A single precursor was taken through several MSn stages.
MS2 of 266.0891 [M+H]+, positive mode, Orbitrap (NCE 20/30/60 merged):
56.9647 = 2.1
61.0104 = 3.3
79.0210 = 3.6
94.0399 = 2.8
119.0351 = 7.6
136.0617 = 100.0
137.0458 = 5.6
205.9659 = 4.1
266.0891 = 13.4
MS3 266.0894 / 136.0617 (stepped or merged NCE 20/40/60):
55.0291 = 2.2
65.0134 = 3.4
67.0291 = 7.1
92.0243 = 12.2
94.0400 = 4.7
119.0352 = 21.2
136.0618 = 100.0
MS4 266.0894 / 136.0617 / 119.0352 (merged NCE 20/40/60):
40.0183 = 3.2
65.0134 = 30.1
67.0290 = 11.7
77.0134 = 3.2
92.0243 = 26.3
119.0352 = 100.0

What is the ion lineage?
C10H12N5O4+, minus C5H6O4 gives C5H6N5+, minus H3N gives C5H3N4+
1. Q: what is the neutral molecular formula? C10H11N5O4
2. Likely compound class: Organoheterocyclic compounds > Imidazopyrimidines > Purines and purine derivatives
3. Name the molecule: Adenosine dialdehyde
4. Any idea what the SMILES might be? Nc1ncnc2c1ncn2C(C=O)OC(C=O)CO
